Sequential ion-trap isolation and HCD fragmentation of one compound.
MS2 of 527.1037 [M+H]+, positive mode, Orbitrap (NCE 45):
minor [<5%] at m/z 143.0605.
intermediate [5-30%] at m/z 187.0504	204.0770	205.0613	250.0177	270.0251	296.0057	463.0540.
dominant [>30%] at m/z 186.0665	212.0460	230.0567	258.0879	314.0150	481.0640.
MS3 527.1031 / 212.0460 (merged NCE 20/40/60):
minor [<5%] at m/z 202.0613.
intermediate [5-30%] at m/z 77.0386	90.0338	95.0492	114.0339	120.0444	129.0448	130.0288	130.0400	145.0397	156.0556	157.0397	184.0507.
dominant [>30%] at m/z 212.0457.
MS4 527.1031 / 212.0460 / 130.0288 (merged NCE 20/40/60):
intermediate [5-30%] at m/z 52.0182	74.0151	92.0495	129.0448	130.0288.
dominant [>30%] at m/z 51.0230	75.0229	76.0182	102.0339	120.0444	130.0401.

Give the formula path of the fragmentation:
C24H18ClF2N6O4+, minus C13H12ClF2N3O2 gives C11H6N3O2+
1. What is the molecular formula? C24H17ClF2N6O4
2. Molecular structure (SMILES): CCOC(=O)c1cnn(-c2ccccc2)c1NC(=O)c1cc2nc(-c3ccco3)cc(C(F)(F)Cl)n2n1
3. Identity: Mycro3
